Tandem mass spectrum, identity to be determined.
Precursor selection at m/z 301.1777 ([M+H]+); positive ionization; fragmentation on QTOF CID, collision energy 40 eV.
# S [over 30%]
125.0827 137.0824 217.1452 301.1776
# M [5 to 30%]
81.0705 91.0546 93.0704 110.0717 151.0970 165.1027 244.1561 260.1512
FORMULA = C15H20N6O
SMILES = Cc1nnc(C23CCCC2CN(c2nnc(C)c(C)n2)C3)o1
